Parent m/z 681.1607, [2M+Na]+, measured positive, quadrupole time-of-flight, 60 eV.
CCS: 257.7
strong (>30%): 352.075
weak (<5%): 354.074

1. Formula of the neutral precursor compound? C15H20ClNO3S
2. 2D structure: Cc1ccc(Cl)c(S(=O)(=O)CC(=O)N2CCCC2(C)C)c1
